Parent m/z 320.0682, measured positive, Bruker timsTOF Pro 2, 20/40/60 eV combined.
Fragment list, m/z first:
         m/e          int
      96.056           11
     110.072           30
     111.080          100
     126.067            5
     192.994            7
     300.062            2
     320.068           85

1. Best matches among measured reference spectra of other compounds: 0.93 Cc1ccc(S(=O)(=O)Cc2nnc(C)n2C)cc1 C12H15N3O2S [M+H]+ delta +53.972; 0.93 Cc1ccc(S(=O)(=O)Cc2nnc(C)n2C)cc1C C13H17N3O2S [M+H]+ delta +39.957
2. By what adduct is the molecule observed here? [M+H]+
3. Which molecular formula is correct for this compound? C12H12F3N3O2S
4. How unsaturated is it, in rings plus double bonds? 7
5. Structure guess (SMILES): CCc1nc(CS(=O)(=O)c2cccc(C(F)(F)F)c2)n[nH]1
